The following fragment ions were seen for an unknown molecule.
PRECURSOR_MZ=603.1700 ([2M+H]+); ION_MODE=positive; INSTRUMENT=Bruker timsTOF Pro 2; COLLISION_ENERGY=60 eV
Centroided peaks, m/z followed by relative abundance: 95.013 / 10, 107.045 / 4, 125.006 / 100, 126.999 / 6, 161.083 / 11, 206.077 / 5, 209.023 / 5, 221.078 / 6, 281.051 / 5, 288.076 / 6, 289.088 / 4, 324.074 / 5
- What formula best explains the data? C13H19NO3S2
- Resolved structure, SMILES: CCS(=O)(=O)C1CCN(C(=O)c2ccc(C)s2)CC1
